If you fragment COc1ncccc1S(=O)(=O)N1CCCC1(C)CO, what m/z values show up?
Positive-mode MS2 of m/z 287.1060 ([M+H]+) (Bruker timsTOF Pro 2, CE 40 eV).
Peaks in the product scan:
172.0069 10 C6H6NO3S+
108.0445 10 C6H6NO+
99.0808 6 C6H11O+
98.0963 4 C6H12N+
97.0889 7 C6H11N+
96.0815 4 C6H10N+
93.0212 2 C5H3NO+
82.0656 11 C5H8N+
81.0704 9 C6H9+
80.0499 20 C5H6N+
79.0549 3 C6H7+
78.0345 100 C5H4N+
CCS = 154.3
